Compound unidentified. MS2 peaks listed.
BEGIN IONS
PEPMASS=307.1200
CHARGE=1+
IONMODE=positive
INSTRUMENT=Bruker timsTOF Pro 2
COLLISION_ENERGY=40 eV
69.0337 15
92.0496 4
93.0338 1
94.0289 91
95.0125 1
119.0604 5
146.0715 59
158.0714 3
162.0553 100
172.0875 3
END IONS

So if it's [M+H]+, the molecule itself is 307.1200 - 1.0073 = 306.1127 Da.
Of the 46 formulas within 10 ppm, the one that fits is C17H14N4O2 (+3.4 ppm, RDBE 13).
So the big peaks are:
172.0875 C10H10N3+, loss of C7H5NO2
162.0553 C9H8NO2+, loss of C8H7N3
158.0714 C9H8N3+, loss of C8H7NO2
146.0715 C8H8N3+, loss of C9H7NO2
94.0289 C5H4NO+, loss of C12H11N3O
92.0496 C6H6N+, loss of C11H9N3O2
69.0337 C4H5O+, loss of C13H10N4O
Cleaved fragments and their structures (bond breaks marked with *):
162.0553 *Cc1nc(-c2ccco2)oc1C
158.0714 *Cn1ccnc1-c1ccccn1
146.0715 *n1ccnc1-c1ccccn1
94.0289 *Cc1nc(*)oc1C
Output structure Cc1oc(-c2ccco2)nc1Cn1ccnc1-c1ccccn1, formula C17H14N4O2.
